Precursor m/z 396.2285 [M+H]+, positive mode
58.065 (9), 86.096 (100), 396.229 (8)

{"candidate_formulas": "C23H29N3O3 (+0.8 ppm), C20H30FN3O4 (-2.1 ppm), C15H33N5O5S (+2.5 ppm); 26 CHNOPSFCl formulas within 5 ppm", "formula": "C23H29N3O3", "precursor_ion": "C23H30N3O3+", "fragments": "86.096 C5H12N+, 58.065 C3H8N+", "rdbe": "11", "groups": "amide, tertiary amine, carbamate, benzene ring", "name": "CINPA1", "smiles": "CCOC(=O)Nc1ccc2c(c1)N(C(=O)CN(CC)CC)c1ccccc1CC2", "instrument": "Orbitrap ID-X", "collision_energy": "merged NCE 20/30/60"}
